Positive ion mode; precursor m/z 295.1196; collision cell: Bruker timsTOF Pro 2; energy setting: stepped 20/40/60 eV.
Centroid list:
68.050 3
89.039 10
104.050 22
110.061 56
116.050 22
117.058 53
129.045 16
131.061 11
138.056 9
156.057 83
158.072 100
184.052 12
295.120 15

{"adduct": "[M+H]+", "neutral_mass": "294.1117", "precursor_ion": "C16H15N4O2+", "fragments": "158.072 C9H8N3+, 156.057 C9H6N3+, 117.058 C8H7N+, 116.050 C8H6N+, 110.061 C6H8NO+", "formula": "C16H14N4O2", "rdbe": "12", "groups": "benzene ring; indole", "smiles": "Cc1noc(C)c1Cc1nc(-c2ccc3cc[nH]c3c2)no1"}
